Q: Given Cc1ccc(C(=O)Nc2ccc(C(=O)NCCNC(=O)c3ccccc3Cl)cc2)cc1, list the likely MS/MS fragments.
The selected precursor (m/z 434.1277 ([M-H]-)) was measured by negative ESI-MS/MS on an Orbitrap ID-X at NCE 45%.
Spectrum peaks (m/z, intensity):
	41.9980 = 47 CNO-
	210.0921 = 20 C14H12NO-
	235.0872 = 4 C15H11N2O-
	249.1030 = 8 C16H13N2O-
	279.1138 = 100 C17H15N2O2-
	322.1205 = 11 C18H16N3O3-
